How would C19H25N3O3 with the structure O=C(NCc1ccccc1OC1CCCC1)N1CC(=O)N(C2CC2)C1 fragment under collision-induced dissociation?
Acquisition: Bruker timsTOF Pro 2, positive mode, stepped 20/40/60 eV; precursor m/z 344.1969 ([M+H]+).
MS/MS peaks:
70.0656 (3, C4H8N+), 77.0393 (8, C6H5+), 79.0551 (7, C6H7+), 101.0350 (2, C3H5N2O2+), 107.0499 (100, C7H7O+), 127.0872 (9, C6H11N2O+), 153.0660 (4, C7H9N2O2+), 170.0929 (7, C7H12N3O2+), 175.1119 (24, C12H15O+), 182.0926 (4, C8H12N3O2+), 207.0763 (8, C10H11N2O3+), 276.1339 (5, C14H18N3O3+)
